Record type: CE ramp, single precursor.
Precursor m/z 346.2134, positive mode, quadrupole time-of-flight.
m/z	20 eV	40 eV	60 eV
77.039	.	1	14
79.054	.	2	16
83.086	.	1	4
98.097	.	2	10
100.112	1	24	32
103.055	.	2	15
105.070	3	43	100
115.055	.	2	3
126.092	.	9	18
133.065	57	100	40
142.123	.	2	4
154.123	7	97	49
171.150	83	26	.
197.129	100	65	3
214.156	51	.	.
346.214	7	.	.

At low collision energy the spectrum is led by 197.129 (C10H17N2O2+); at high energy, 105.070 (C8H9+) takes over.
adduct	[M+H]+
fragments	214.156 C10H20N3O2+; 197.129 C10H17N2O2+; 171.150 C9H19N2O+; 154.123 C9H16NO+; 133.065 C9H9O+; 126.092 C7H12NO+; 105.070 C8H9+; 103.055 C8H7+
formula	C19H27N3O3
smiles	O=C(NCCC(=O)N1CCCCCC1)NC1CCOc2ccccc21
